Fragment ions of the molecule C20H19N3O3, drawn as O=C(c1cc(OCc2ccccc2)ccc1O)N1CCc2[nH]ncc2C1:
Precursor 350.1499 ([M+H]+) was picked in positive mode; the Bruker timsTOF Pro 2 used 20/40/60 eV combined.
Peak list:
80.050 2
91.055 38
95.061 25
107.061 3
124.088 100
152.062 3
153.071 4
181.065 6
227.071 41
350.151 32
Collision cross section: 182.6
